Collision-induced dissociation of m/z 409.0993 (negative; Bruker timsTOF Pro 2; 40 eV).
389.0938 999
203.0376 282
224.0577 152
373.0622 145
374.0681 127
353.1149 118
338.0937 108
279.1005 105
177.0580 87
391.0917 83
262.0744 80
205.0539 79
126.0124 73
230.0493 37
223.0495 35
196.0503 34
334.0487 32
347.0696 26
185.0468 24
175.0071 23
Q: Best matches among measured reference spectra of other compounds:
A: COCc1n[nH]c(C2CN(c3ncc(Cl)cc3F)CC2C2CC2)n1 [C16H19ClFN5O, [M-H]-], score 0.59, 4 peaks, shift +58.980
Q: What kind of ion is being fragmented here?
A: [M-H]-
Q: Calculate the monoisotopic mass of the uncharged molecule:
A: 410.1058
Q: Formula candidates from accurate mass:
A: C17H25ClF2N2OS2 (+0.2 ppm), C20H16ClFN6O (+1.9 ppm), C17H24F2O5S2 (+7.9 ppm), C14H21ClF2N6O2S (-9.2 ppm); 225 CHNOPSFCl formulas within 10 ppm
Q: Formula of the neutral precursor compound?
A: C20H16ClFN6O
Q: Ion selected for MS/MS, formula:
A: C20H15ClFN6O-
Q: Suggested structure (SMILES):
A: CCc1c(C(=O)Nc2cc(-c3nc[nH]n3)ccc2F)cnn1-c1cccc(Cl)c1
